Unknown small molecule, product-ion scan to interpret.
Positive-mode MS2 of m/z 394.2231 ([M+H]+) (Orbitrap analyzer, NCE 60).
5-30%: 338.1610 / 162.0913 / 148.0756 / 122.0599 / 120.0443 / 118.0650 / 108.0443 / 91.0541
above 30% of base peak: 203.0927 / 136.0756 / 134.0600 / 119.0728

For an [M+H]+ ion, the uncharged species has mass 394.2231 - 1.0073 = 393.2158 Da.
Entry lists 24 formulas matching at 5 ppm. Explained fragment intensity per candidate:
C22H27N5O2 -1.7 ppm, 100%
C13H29FN9O2P -1.9 ppm, 100%
C19H28FN5O3 -4.6 ppm, 97%
Candidate C22H27N5O2 preferred (-1.7 ppm, RDBE 12); candidates such as C13H29FN9O2P achieve the same coverage only with more heteroatom kinds.
Assigned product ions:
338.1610 C18H20N5O2+, loss of C4H8
203.0927 C10H11N4O+, loss of C12H17NO
162.0913 C10H12NO+, loss of C12H16N4O
136.0756 C8H10NO+, loss of C14H18N4O
134.0600 C8H8NO+, loss of C14H20N4O
122.0599 C7H8NO+, loss of C15H20N4O
119.0728 C8H9N+, loss of C14H19N4O2
118.0650 C8H8N+, loss of C14H20N4O2
108.0443 C6H6NO+, loss of C16H22N4O
These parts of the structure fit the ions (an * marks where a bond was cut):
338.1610 *n1ncn(-c2ccc(N3CCN(c4ccc(O)cc4)CC3)cc2)c1=O
162.0913 *CCN(CC*)c1ccc(O)cc1
108.0443 *N(*)c1ccc(O)cc1
Taken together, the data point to C1CN(c2ccc(O)cc2)CCN1c1ccc(-n2cnn(C(C)CC)c2=O)cc1 (C22H27N5O2).
